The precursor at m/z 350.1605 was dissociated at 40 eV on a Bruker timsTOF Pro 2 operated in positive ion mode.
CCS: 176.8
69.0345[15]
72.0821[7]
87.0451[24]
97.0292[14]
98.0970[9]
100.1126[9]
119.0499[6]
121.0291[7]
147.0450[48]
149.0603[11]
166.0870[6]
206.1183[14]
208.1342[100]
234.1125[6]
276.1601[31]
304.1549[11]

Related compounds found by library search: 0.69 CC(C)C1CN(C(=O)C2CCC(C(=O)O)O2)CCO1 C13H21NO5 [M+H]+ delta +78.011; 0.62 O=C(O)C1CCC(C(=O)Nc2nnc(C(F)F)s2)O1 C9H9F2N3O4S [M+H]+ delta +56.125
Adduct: [M+H]+
Which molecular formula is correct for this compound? C18H23NO6
Looking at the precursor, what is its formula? C18H24NO6+
Chemical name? rac-(2R,5S)-5-{[(2,3-dihydro-1,4-benzodioxin-2-yl)methyl](propyl)carbamoyl}oxolane-2-carboxylic acid
Structure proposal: CCCN(CC1COc2ccccc2O1)C(=O)C1CCC(C(=O)O)O1
